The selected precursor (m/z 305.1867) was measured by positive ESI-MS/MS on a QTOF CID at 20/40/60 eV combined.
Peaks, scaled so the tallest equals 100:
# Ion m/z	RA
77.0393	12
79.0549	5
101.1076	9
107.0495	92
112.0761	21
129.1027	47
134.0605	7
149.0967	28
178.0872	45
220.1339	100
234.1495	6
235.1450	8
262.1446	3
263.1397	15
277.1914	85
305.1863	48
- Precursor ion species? [M+H]+
- Suggest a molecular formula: C17H24N2O3
- Best-matching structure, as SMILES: O=C1NCCN(C(=O)Cc2cccc(OC(C)C)c2)C1(C)C
